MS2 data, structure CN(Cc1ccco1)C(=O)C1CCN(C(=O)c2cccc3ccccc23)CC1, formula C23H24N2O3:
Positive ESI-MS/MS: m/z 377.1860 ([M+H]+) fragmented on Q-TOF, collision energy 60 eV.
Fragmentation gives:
mz	relative abundance	Annotation
81.034	19	C5H5O+
127.055	100	C10H7+
145.066	3
155.050	31	C11H7O+
155.062	4	C10H7N2+
